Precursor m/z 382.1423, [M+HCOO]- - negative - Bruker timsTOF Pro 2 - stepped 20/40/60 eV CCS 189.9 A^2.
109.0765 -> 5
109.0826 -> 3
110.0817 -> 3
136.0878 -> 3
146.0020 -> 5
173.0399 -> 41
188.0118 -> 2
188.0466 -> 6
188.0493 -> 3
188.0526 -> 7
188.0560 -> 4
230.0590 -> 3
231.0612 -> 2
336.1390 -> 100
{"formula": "C16H23N3O3S", "smiles": "CC(c1ccccc1)C(CO)NS(=O)(=O)c1cn(C(C)C)cn1"}
